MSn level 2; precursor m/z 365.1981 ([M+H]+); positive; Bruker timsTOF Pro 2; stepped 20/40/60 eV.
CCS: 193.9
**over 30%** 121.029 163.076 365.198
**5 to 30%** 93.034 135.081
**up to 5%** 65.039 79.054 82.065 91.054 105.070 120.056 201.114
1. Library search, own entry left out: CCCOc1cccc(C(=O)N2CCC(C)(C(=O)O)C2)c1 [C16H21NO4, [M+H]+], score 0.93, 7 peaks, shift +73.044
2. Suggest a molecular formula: C21H24N4O2
3. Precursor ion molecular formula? C21H25N4O2+
4. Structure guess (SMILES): N1(C(=O)c2cccc(OCCC)c2)CCC(c2nnc3ccccn23)CC1
